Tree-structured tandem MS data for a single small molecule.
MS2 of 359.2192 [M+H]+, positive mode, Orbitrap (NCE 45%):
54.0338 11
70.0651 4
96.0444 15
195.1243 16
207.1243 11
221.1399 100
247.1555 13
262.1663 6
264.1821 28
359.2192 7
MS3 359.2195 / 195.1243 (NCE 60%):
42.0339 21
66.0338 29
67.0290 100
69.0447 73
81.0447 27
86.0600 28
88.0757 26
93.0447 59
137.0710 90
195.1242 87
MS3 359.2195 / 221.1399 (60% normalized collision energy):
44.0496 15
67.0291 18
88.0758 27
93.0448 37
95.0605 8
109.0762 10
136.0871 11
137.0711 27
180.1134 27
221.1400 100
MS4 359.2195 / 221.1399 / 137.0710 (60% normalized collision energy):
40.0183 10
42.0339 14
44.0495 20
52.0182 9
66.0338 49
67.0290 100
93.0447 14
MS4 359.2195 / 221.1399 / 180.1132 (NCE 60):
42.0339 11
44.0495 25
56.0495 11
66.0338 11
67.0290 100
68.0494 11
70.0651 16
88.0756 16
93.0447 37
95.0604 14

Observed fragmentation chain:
C18H27N6O2+, minus C9H12N2O gives C9H15N4O+
C18H27N6O2+, minus C7H10N2O gives C11H17N4O+, minus C4H8N2 gives C7H9N2O+
C18H27N6O2+, minus C7H10N2O gives C11H17N4O+, minus C2H3N gives C9H14N3O+
Question: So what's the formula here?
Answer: C18H26N6O2
Question: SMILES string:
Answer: c1(C)oncc1CN1CCN(c2cc(N3CCOCC3)nc(C)n2)CC1
